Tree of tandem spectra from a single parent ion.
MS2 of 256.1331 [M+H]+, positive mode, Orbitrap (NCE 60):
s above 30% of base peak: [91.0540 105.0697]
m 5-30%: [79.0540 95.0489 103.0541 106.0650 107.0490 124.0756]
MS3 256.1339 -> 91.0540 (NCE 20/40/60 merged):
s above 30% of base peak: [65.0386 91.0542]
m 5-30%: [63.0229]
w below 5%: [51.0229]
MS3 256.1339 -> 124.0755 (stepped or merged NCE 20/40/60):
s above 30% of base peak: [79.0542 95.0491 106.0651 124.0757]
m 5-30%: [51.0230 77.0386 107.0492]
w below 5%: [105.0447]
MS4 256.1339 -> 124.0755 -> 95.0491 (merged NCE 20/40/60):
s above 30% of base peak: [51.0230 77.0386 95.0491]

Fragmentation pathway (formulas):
C16H18NO2+ -(C9H11NO2)-> C7H7+
C16H18NO2+ -(C9H8O)-> C7H10NO+ -(CH3N)-> C6H7O+
FORMULA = C16H17NO2
SMILES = Cc1ccc(O)c(NC(=O)CCc2ccccc2)c1
NAME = N-(2-hydroxy-5-methylphenyl)-3-phenylpropanamide
